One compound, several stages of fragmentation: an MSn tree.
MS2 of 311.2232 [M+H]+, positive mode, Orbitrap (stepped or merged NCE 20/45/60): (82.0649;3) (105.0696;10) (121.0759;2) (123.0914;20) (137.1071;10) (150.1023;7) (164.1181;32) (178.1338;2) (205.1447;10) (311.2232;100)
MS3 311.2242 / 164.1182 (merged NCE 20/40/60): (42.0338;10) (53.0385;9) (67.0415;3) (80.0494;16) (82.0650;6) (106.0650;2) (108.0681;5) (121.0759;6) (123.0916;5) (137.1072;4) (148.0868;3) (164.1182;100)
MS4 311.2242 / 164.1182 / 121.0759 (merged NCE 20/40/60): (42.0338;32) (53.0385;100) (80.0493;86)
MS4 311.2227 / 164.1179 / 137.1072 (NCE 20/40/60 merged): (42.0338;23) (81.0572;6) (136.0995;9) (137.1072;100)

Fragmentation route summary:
C19H27N4+, minus C10H13N gives C9H14N3+, minus C2H5N gives C7H9N2+
C19H27N4+, minus C10H13N gives C9H14N3+, minus CHN gives C8H13N2+
What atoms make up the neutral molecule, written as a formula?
C19H26N4
Enter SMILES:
Cc1nc(C)c(C)c(N2CCN(CCc3ccccc3)CC2)n1
